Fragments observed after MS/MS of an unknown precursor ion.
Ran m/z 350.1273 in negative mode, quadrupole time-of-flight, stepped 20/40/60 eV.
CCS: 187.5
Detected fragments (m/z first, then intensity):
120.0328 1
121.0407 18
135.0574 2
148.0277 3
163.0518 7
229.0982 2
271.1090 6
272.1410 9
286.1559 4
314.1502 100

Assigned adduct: [M+Cl]-. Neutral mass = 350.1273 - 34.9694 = 315.1579 Da.
Accurate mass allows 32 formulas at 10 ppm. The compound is C17H21N3O3 (-1.2 ppm, 9 rings plus double bonds).
Here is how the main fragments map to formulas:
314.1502 C17H20N3O3-, loss of hydrogen chloride (ClH)
272.1410 C15H18N3O2-, loss of C2H3ClO
271.1090 C15H15N2O3-, loss of C2H6ClN
163.0518 C8H7N2O2-, loss of C9H14ClNO
121.0407 C6H5N2O-, loss of C11H16ClNO2
Structural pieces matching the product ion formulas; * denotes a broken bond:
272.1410 *Nc1ccc(NC(=O)C23CCCCC2CNC3)cc1O*
271.1090 *C1CCCCC1(*)C(=O)Nc1ccc2c(c1)OCC(=O)N2
163.0518 *Nc1ccc2c(c1)OCC(=O)N2
So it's O=C1COc2cc(NC(=O)C34CCCCC3CNC4)ccc2N1, which fits C17H21N3O3.
